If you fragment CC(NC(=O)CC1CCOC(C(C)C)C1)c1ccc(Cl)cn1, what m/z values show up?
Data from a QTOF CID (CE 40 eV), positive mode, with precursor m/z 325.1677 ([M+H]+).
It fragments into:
81.071 5 C6H9+
95.086 3 C7H11+
107.086 4 C8H11+
109.102 8 C8H13+
123.118 2 C9H15+
140.027 100 C7H7ClN+
157.053 5 C7H10ClN2+
Ion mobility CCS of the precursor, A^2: 181.6
